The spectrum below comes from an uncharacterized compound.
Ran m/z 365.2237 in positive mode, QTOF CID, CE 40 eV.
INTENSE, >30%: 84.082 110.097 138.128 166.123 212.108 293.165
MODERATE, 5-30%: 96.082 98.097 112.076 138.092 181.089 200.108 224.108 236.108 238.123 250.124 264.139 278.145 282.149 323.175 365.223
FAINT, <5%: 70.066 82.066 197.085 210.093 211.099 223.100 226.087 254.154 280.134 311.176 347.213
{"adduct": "[M+H]+", "neutral_mass": "364.2151", "precursor_ion": "C23H29N2O2+", "fragments": "166.123 C10H16NO+, 138.128 C9H16N+, 84.082 C5H10N+", "formula": "C23H28N2O2", "groups": "amide, methoxy, tertiary amine, benzene ring, piperidine", "smiles": "COc1ccc(-c2ccccc2NC(=O)C2CCCN(C3CCC3)C2)cc1", "name": "1-cyclobutyl-N-{4'-methoxy-[1,1'-biphenyl]-2-yl}piperidine-3-carboxamide"}
